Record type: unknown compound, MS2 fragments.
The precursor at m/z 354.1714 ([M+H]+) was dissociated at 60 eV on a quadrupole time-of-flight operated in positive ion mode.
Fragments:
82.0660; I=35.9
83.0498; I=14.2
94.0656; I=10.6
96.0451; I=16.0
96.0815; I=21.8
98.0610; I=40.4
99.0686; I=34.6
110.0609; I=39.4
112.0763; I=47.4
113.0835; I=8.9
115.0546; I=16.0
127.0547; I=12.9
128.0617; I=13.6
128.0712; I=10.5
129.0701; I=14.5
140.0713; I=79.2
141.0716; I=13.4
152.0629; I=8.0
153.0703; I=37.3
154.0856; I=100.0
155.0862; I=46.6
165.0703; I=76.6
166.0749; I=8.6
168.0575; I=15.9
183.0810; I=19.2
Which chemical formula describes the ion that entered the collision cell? C21H24NO4+. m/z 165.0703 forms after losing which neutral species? C8H15NO4. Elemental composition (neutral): C21H23NO4. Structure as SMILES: O=C(COc1ccccc1-c1ccccc1)N1CCOCC12CCOC2.
